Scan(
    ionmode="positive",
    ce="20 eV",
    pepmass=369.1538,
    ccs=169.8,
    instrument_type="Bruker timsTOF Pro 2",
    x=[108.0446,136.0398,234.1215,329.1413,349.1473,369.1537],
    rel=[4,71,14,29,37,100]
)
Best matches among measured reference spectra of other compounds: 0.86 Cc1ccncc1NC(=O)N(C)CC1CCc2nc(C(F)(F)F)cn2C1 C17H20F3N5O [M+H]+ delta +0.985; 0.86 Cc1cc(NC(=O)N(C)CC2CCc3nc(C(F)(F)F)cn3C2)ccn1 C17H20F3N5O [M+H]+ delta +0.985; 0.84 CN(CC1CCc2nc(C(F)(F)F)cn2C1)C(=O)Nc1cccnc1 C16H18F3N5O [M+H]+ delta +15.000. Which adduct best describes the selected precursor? [M+H]+. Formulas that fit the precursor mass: C19H23ClF2N2O (-0.5 ppm), C17H19F3N4O2 (+1.4 ppm), C20H21FN4S (-1.6 ppm), C15H24N6OS2 (+3.3 ppm); 88 CHNOPSFCl formulas within 10 ppm. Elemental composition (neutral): C17H19F3N4O2. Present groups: amide, pyridine, imidazole, trifluoromethyl. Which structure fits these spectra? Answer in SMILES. CN(CC1CCc2nc(C(F)(F)F)cn2C1)C(=O)Cn1ccccc1=O.
